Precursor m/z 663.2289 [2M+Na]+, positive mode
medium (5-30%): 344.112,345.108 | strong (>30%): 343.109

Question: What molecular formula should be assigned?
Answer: C16H20N2O3S
Question: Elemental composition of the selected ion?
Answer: C32H40N4NaO6S2+
Question: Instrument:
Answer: Bruker timsTOF Pro 2
Question: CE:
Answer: 40 eV
Question: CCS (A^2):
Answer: 247.1
